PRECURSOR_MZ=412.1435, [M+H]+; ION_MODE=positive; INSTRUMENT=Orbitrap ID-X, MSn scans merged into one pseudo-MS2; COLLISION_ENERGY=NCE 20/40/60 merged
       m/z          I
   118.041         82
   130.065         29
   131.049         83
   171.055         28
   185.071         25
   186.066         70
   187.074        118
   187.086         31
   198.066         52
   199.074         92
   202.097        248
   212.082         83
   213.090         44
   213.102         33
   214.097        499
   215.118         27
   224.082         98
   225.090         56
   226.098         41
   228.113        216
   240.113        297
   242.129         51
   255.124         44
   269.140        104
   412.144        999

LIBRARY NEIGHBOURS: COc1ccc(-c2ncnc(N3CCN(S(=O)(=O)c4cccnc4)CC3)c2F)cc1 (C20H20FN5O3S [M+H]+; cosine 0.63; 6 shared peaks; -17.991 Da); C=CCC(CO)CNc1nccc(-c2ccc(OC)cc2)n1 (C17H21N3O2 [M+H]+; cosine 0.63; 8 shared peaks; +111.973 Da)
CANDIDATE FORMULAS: C20H21N5O3S (-0.7 ppm), C11H23FN9O3PS (-1.0 ppm), C15H22ClN9OS (+1.4 ppm); 75 CHNOPSFCl formulas within 5 ppm
FORMULA: C20H21N5O3S
SMILES: COc1ccccc1-c1ccc(N2CCN(S(=O)(=O)c3cccnc3)CC2)nn1
